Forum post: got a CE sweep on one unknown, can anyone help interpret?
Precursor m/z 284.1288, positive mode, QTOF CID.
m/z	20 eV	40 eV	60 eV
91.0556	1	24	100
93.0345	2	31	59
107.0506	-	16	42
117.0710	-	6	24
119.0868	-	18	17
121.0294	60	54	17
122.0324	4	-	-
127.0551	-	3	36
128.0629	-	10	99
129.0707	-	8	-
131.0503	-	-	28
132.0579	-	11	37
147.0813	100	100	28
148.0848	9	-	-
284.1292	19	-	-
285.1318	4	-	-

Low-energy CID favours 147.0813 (C10H11O+), whereas high-energy CID favours 91.0556 (C7H7+).
adduct: [M+H]+
fragments: 147.0813 C10H11O+, 132.0579 C9H8O+, 131.0503 C9H7O+, 128.0629 C10H8+, 127.0551 C10H7+, 121.0294 C7H5O2+, 119.0868 C9H11+, 117.0710 C9H9+
formula: C17H17NO3
smiles: O=C(NCCc1ccc2c(c1)CCO2)c1cccc(O)c1
